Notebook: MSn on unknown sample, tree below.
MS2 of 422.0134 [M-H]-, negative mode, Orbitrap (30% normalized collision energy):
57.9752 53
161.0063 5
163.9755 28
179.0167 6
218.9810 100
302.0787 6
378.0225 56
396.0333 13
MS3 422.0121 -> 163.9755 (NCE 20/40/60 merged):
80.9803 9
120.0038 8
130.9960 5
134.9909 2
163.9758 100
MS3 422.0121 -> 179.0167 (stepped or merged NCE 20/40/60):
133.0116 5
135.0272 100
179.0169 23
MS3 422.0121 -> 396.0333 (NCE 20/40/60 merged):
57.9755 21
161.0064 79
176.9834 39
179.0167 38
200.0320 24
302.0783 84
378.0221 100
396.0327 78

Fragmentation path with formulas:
C19H11F3NO3S2- -(C11H7F3NO3)-> C8H4S2-
C19H11F3NO3S2- -(C10H4F3NOS)-> C9H7O2S-
Q: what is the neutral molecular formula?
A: C19H12F3NO3S2
Q: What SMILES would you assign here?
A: O=C(O)c1ccc(C=C2SC(=S)N(Cc3cccc(C(F)(F)F)c3)C2=O)cc1
Q: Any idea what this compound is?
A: CY-09
